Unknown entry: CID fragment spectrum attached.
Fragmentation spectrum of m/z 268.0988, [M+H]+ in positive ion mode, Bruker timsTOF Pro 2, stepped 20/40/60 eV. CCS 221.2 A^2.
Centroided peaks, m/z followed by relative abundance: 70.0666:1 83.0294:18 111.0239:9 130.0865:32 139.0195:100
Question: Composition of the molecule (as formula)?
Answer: C13H14FNO4
Question: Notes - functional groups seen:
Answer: ester; amide; phenol; methoxy; benzene ring; aryl fluoride
Question: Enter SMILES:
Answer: COC(=O)CN(C(=O)c1ccc(O)cc1F)C1CC1
